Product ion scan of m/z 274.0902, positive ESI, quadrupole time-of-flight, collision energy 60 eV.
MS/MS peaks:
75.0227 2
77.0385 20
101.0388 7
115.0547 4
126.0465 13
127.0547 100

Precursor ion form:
[M+H-H2O]+
If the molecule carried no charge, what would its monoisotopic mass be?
291.0929
Formula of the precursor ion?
C15H16NO2S+
Give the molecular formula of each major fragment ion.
127.0547 C10H7+; 126.0465 C10H6+; 77.0385 C6H5+
To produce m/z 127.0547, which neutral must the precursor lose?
C5H9NO2S
From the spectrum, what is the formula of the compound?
C15H17NO3S
What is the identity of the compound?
N-[(1-hydroxycyclobutyl)methyl]naphthalene-1-sulfonamide
Propose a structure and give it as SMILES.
O=S(=O)(NCC1(O)CCC1)c1cccc2ccccc12
